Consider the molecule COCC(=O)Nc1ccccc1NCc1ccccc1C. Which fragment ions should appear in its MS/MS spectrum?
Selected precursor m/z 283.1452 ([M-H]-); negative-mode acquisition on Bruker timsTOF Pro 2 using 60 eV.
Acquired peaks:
BIG PEAKS (>30%): 133.0414 [C7H5N2O-]. MID-SIZE PEAKS (5-30%): 106.0302	107.0607 [C6H7N2-]	117.0479 [C7H5N2-].
